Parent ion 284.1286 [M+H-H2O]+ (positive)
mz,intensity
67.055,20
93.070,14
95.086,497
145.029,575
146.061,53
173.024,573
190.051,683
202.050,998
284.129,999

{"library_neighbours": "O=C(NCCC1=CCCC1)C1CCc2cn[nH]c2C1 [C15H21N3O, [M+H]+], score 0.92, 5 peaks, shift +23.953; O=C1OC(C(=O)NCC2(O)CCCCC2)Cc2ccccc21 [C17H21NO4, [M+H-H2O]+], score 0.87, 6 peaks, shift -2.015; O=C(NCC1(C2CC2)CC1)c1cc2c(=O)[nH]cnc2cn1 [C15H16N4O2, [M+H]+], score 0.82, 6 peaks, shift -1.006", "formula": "C17H19NO4", "smiles": "o1c(C(=O)NCC2CCCC(O)C2)cc2ccccc2c1=O", "name": "N-[(3-hydroxycyclohexyl)methyl]-1-oxo-1H-isochromene-3-carboxamide", "instrument": "Bruker timsTOF Pro 2", "collision_energy": "20 eV", "ccs": "167.8"}
